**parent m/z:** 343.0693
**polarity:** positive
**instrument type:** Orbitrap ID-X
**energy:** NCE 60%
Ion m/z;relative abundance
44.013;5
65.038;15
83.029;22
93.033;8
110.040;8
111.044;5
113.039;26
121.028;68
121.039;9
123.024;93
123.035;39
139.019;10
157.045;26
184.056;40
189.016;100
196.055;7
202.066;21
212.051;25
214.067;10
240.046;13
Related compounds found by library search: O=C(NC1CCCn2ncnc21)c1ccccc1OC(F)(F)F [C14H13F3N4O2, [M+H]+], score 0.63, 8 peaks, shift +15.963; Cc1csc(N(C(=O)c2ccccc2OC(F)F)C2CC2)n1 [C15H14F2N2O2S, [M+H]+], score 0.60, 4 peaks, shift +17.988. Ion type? [M+H]+. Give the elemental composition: C15H10F4N2O3. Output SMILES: NC(=O)c1cc(NC(=O)c2ccccc2OC(F)(F)F)ccc1F.
